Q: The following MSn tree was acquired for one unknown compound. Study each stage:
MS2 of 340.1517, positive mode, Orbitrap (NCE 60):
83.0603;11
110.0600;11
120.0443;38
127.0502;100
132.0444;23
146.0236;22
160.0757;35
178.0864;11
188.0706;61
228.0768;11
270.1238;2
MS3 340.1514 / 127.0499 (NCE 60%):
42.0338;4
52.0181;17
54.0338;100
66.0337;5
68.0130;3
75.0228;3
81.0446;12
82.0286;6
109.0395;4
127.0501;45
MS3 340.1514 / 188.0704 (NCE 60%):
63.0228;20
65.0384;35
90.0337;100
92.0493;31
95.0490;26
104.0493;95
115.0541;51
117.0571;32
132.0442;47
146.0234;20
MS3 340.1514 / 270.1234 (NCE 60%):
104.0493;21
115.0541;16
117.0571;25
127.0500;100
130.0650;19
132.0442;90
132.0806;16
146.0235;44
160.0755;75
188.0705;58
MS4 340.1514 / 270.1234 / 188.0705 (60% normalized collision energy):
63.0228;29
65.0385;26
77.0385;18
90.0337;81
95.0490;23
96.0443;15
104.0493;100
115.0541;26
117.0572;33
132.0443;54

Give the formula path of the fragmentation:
C16H18N7O2+, minus C5H8N6 gives C11H10NO2+
C16H18N7O2+, minus CH2N4 gives C15H16N3O2+, minus C4H6N2 gives C11H10NO2+
{"adduct": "[M+H]+", "formula": "C16H17N7O2", "smiles": "Cn1ccnc1C(=O)c1cccc(NC(=O)CCCn2cnnn2)c1"}
